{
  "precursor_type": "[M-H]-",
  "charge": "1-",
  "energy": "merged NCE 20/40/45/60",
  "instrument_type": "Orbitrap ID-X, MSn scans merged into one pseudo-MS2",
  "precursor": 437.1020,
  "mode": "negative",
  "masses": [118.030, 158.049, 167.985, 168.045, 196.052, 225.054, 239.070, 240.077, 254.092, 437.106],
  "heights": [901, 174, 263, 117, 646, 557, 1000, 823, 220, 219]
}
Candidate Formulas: C22H19ClN4O4 (-0.5 ppm), C19H22N2O8S (-0.9 ppm), C23H19F5OS (+3.7 ppm), C12H26Cl2FN6O4P (-4.9 ppm); 145 CHNOPSFCl formulas within 5 ppm
Formula: C22H19ClN4O4
Fragments: 240.077 C13H10N3O2-, 196.052 C11H6N3O-, 167.985 C7H3ClNO2-, 118.030 C7H4NO-
Smiles: COc1ccc(-c2cc3c(=O)n(CC(=O)Nc4cc(Cl)ccc4OC)ccn3n2)cc1
